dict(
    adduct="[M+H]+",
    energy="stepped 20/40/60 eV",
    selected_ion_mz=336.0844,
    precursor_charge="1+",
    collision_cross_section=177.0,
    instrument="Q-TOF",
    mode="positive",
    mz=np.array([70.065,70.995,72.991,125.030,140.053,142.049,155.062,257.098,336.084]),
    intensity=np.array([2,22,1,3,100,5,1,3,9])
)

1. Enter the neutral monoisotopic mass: 335.0762
2. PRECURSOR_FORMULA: C15H18N3O2S2+
3. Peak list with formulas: 140.053 C7H10NS+, 125.030 C6H7NS+
4. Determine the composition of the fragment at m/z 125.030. C6H7NS+
5. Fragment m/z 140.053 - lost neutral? C8H8N2O2S
6. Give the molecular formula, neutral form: C15H17N3O2S2
7. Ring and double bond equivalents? 9
8. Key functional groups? aniline nitrogen, nitrile, sulfonamide, benzene ring, thiazole
9. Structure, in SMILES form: CCCc1nc(CN(c2cccc(C#N)c2)S(C)(=O)=O)cs1
10. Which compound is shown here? N-(3-cyanophenyl)-N-[(2-propyl-1,3-thiazol-4-yl)methyl]methanesulfonamide
